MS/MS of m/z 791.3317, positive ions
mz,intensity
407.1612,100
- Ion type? [2M+Na]+
- Formula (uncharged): C19H21FN6O2
- How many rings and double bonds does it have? 12
- Which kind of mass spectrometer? Bruker timsTOF Pro 2
- CE: 40 eV
- Collision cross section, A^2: 268.4
